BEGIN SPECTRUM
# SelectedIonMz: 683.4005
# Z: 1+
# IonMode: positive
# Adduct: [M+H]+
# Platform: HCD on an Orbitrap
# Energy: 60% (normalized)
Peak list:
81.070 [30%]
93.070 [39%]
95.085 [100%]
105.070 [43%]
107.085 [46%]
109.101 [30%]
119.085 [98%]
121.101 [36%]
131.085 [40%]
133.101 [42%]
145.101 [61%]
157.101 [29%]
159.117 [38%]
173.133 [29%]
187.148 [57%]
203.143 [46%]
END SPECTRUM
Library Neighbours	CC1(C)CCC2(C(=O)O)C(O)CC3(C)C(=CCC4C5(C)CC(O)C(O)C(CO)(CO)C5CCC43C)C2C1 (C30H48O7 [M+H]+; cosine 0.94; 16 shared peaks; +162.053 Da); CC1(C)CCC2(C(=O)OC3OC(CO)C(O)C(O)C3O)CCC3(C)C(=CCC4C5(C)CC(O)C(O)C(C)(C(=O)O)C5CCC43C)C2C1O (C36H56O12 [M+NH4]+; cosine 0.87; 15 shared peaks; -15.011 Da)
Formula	C36H58O12
Precursor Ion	C36H59O12+
Fragments	187.148 C14H19+, 145.101 C11H13+, 119.085 C9H11+, 107.085 C8H11+, 95.085 C7H11+
Class	Steroids and steroid derivatives
Smiles	CC1(C)CCC2(C(=O)O)C(O)CC3(C)C(=CCC4C5(C)CC(O)C(OC6OC(CO)C(O)C(O)C6O)C(CO)(CO)C5CCC43C)C2C1
